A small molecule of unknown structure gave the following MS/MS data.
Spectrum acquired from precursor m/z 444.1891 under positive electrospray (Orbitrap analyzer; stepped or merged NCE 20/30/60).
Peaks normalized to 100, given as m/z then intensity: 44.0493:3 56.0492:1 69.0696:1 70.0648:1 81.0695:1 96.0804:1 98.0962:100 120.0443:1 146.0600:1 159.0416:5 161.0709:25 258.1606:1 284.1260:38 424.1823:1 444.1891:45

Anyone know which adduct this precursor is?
[M+H]+
Give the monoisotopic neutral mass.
443.1821
Parent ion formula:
C24H25F3N3O2+
Elemental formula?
C24H24F3N3O2
What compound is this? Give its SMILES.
Cc1nc2ccccc2c(=O)n1CC1CCN(C(=O)Cc2cccc(C(F)(F)F)c2)CC1
